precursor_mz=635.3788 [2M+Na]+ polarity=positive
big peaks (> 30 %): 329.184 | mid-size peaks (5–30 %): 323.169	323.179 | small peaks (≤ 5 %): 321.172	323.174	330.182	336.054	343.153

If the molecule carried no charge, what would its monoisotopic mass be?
306.1943
Assigned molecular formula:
C17H26N2O3
Deduce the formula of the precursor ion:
C34H52N4NaO6+
MS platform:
Bruker timsTOF Pro 2
Collision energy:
40 eV
CCS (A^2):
247.8
